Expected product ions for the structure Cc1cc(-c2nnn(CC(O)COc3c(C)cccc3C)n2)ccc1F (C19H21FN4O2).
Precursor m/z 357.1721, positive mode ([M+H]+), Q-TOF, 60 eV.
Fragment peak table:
136.0563 [100] 105.0703 [86](C8H9+) 77.0390 [54](C6H5+) 122.0530 [53] 91.0547 [33](C7H7+) 79.0546 [31](C6H7+) 109.0452 [28](C7H6F+) 103.0546 [24](C8H7+) 151.0675 [12] 117.0697 [12](C9H9+) 121.0656 [11] 146.0731 [10] 131.0499 [10] 115.0543 [10](C9H7+) 107.0495 [10](C7H7O+)
Ion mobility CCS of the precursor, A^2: 191.5
